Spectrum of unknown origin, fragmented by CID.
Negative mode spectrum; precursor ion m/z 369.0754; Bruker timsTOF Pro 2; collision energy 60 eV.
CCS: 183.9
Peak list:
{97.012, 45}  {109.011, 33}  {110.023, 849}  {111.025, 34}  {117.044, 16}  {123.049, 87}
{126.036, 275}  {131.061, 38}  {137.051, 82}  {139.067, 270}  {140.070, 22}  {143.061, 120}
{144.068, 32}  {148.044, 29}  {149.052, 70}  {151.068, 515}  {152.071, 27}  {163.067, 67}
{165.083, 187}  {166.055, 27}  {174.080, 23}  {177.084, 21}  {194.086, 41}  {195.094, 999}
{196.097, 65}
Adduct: [M-H]-
Neutral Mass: 370.0821
Formula: C16H19FN2O3S2
Groups: aniline nitrogen, sulfonamide, benzene ring, morpholine, thiophene, aryl fluoride
Smiles: Cc1cc(S(=O)(=O)Nc2cc(F)cc(N3CCOCC3)c2)c(C)s1
Name: N-[3-fluoro-5-(morpholin-4-yl)phenyl]-2,5-dimethylthiophene-3-sulfonamide
